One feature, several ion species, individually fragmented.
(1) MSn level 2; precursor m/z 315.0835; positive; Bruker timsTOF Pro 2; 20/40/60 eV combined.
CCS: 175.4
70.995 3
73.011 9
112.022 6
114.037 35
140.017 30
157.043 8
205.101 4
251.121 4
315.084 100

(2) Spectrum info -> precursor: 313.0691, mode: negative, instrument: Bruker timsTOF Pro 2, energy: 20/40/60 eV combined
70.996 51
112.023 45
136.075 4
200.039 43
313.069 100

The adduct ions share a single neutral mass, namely 314.0762 from 315.0835 as [M+H]+; 314.0764 from 313.0691 as [M-H]-.
Formula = C13H18N2O3S2
Fragments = from the [M-H]- precursor, 200.039 C8H10NO3S-, 136.075 C8H10NO-, 112.023 C5H6NS-, 70.996 C3H3S-
Smiles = Cc1nc(C)c(C(=O)NC2CC3CCC(C2)S3(=O)=O)s1
